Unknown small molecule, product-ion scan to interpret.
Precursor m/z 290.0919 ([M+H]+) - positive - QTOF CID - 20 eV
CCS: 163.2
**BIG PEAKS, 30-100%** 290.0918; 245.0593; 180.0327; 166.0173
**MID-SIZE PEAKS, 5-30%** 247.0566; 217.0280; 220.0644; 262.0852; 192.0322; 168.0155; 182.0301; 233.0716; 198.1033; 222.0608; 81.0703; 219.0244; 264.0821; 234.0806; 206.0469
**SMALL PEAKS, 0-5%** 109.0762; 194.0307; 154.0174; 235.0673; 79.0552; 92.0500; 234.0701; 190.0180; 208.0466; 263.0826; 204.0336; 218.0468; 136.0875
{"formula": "C12H12ClN7", "smiles": "N#Cc1cnc(N2CCCC(c3nnn[nH]3)C2)c(Cl)c1"}
